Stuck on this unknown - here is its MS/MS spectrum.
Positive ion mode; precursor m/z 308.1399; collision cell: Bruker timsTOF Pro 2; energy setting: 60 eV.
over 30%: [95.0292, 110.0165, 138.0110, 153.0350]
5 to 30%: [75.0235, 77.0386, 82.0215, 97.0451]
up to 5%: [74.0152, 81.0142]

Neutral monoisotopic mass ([M+H]+): 308.1399 - 1.0073 = 307.1326 Da
31 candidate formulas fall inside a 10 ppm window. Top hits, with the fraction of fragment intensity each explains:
C13H20F3N3S -1.2 ppm, 100%
C15H18FN3O3 -1.9 ppm, 100%
C8H15F2N9O2 +3.1 ppm, 100%
Fragment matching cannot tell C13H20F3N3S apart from C15H18FN3O3; the correct formula is C15H18FN3O3 (-1.9 ppm, RDBE 8).
Candidate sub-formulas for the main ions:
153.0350 C8H6FO2+, loss of C7H13N3O
97.0451 C6H6F+, loss of C9H13N3O3
95.0292 C6H4F+, loss of C9H15N3O3
82.0215 C5H3F+, loss of C10H16N3O3
81.0142 C5H2F+, loss of C10H17N3O3
77.0386 C6H5+, loss of C9H14FN3O3; phenyl
75.0235 C6H3+, loss of C9H16FN3O3
Suggested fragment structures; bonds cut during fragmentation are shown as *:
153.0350 *C(=O)c1cc(F)ccc1OC
97.0451 *c1ccc(F)cc1*
95.0292 *c1ccc(F)cc1*
Everything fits COc1ccc(F)cc1C(=O)N1CCC2C(C1)NC(=O)N2C, a C15H18FN3O3 molecule.
